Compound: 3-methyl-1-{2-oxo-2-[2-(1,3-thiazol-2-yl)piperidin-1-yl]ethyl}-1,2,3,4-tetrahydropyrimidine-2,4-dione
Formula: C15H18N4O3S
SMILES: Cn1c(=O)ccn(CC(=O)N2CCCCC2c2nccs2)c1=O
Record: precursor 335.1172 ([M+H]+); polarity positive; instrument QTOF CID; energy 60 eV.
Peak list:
m/z: 82.0288 abundance: 1.00 id: C4H4NO+
m/z: 84.0808 abundance: 0.14 id: C5H10N+
m/z: 86.0057 abundance: 0.05 id: C3H4NS+
m/z: 139.0509 abundance: 0.05 id: C6H7N2O2+
Ion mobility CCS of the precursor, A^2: 171.1
